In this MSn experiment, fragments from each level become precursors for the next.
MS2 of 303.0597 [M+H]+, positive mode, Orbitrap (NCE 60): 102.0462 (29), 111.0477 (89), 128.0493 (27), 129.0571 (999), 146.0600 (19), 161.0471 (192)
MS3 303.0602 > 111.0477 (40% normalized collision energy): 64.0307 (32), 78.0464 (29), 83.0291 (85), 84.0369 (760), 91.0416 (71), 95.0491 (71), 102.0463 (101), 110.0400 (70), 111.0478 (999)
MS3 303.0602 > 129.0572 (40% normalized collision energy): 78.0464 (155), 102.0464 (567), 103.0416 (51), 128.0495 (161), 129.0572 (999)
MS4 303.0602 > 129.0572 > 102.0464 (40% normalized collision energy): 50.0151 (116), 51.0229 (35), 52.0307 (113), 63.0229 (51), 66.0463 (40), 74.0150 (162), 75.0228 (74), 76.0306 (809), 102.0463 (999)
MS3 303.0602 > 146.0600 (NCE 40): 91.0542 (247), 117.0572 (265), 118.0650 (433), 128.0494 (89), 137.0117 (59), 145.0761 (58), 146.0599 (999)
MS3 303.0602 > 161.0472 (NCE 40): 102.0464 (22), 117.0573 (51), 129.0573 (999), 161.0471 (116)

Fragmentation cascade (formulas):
C15H12FN2O2S+ -(C6H5FNO2S)-> C9H7N+ -(CHN)-> C8H6+
- Which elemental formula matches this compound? C15H11FN2O2S
- 2D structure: O=S(=O)(Nc1cccc(F)c1)c1ccc2ncccc2c1
